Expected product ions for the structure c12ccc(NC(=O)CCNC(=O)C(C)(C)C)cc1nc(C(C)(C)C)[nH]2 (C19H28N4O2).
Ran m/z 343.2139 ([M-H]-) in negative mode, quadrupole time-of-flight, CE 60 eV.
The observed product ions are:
188.1194 , 1000;
172.0881 , 950;
131.0491 , 882;
187.1120 , 407;
214.0982 , 222;
226.0981 , 143;
212.1190 , 136;
327.1848 , 95
